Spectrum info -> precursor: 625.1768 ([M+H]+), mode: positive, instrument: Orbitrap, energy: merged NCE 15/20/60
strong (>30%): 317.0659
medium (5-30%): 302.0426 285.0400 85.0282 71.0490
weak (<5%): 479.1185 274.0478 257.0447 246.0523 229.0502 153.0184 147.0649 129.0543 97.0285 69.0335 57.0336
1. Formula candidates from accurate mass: C30H26F6N2O6 (0.0 ppm), C28H32O16 (+0.8 ppm), C33H28F4N2O4S (-1.7 ppm), C21H30ClFN8O11 (-1.8 ppm), C33H34ClFN2O3S2 (+1.9 ppm); 526 CHNOPSFCl formulas within 5 ppm
2. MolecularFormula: C28H32O16
3. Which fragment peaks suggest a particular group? 153.0184 = flavonoid A-ring RDA ion (1,3A+)
4. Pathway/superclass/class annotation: Shikimates and Phenylpropanoids; Flavonoids; Flavonols
5. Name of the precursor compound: Isorhamnetin 3-neohesperidoside
6. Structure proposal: COc1cc(-c2oc3cc(O)cc(O)c3c(=O)c2OC2OC(CO)C(O)C(O)C2OC2OC(C)C(O)C(O)C2O)ccc1O
